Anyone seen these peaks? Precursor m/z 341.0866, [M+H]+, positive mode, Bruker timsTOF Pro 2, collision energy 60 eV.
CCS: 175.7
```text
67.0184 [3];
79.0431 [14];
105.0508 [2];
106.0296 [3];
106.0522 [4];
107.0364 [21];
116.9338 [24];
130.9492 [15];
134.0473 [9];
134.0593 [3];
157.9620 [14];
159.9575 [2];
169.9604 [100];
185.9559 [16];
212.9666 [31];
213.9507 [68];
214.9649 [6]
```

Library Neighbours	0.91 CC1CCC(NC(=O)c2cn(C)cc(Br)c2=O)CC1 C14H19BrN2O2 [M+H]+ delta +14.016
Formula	C15H21BrN2O2
Fragments	213.9507 C7H5BrNO2+; 212.9666 C7H6BrN2O+; 169.9604 C6H5BrN+
Smiles	Cn1cc(Br)c(=O)c(C(=O)NCC(C)(C)C2CCC2)c1
